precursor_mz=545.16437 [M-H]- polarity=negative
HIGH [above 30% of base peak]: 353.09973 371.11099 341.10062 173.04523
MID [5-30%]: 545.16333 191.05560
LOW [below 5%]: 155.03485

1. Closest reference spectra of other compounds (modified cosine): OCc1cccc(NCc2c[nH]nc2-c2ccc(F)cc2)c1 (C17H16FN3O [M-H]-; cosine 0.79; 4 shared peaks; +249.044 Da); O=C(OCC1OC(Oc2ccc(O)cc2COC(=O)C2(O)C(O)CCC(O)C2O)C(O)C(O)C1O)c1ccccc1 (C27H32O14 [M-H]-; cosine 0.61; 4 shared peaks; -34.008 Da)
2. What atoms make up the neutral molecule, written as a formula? C27H30O12
3. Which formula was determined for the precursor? C27H29O12-
4. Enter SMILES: COc1cc(C2Oc3c(OC)cc(C=CC(=O)OC4CC(O)(C(=O)O)CC(O)C4O)cc3C2CO)ccc1O
5. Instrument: Orbitrap ID-X
6. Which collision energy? NCE 20%
